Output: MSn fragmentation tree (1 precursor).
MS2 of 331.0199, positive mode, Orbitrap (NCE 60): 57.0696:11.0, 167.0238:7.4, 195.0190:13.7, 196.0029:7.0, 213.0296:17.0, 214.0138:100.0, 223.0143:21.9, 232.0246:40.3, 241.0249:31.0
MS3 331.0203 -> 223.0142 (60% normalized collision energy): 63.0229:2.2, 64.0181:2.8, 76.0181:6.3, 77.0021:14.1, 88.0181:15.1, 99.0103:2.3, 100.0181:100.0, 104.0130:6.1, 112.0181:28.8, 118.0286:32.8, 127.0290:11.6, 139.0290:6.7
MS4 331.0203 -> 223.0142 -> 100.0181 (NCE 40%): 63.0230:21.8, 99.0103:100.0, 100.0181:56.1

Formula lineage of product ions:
C14H7N2O8+ -(C2H4O5)-> C12H3N2O3+
Adduct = [M+H]+
Formula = C14H6N2O8
Class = Quinolines and derivatives / Pyrroloquinolines
Smiles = C1(=O)C(=O)c2cc(C(=O)O)[nH]c2-c2c(C(=O)O)cc(C(=O)O)nc21
Name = pyrroloquinoline quinone
Reported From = Theonella swinhoei
